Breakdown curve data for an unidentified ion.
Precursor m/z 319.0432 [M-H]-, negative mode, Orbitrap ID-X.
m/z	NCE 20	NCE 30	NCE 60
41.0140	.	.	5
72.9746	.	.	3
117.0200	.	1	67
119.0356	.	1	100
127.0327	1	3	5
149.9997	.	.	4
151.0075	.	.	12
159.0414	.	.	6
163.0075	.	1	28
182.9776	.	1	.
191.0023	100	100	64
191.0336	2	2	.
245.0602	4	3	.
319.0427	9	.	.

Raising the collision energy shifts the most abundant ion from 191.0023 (C7H3N4OS-) to 119.0356 (C5H3N4-).
FORMULA: C12H12N6OS2
SMILES: n1cnc(SCC(=O)Nc2nc(C)c(C)s2)c2[nH]cnc12
NAME: N-(4,5-dimethyl-1,3-thiazol-2-yl)-2-(7H-purin-6-ylsulfanyl)acetamide
